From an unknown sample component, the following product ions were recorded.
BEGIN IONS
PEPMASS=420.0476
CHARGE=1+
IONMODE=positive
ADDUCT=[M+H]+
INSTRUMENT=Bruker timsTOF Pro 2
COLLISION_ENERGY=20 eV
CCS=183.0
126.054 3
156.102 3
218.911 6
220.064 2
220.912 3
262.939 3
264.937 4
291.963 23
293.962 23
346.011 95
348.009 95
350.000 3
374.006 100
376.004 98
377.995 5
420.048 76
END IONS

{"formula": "C16H22BrNO5S", "smiles": "c1c(Br)ccc(OCC)c1S(=O)(=O)N1CCC(C(=O)OCC)CC1"}
